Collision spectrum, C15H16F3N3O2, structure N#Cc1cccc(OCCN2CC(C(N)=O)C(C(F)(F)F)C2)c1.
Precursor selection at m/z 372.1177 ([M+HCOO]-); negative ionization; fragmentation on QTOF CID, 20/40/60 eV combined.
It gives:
|M/Z|RA|Ion|
|---:|---:|---:|
|92.0143|28|C5H2NO-|
|112.0197|26|C8H2N-|
|118.0296|98|C7H4NO-|
|266.0966|8||
|286.1003|100|C15H13FN3O2-|
|306.1061|76|C15H14F2N3O2-|
|326.1129|14|C15H15F3N3O2-|
|372.1177|3||
